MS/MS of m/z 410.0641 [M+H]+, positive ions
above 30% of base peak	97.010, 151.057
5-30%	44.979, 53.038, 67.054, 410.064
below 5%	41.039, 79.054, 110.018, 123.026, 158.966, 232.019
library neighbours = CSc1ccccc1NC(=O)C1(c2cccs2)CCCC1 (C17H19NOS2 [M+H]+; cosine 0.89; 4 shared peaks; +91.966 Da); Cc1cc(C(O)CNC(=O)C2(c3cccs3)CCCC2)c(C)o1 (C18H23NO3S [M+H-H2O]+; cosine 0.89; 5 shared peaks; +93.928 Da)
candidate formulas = C19H20ClNO3S2 (-1.2 ppm), C10H17ClF5NO8 (+1.3 ppm), C15H17ClFNO9 (-1.9 ppm), C10H14ClFN9O4P (-2.6 ppm), C12H17ClF4N3O4P (-3.2 ppm); 113 CHNOPSFCl formulas within 5 ppm
formula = C19H20ClNO3S2
fragments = 151.057 C9H11S+; 97.010 C5H5S+; 67.054 C5H7+; 53.038 C4H5+; 44.979 CHS+
rdbe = 10
groups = amide; sulfone; benzene ring; thiophene; aryl chloride
smiles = O=C(N1CC(S(=O)(=O)c2ccc(Cl)cc2)C1)C1(c2cccs2)CCCC1
instrument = Orbitrap ID-X, MSn scans merged into one pseudo-MS2
collision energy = NCE 20/30/40/60 merged
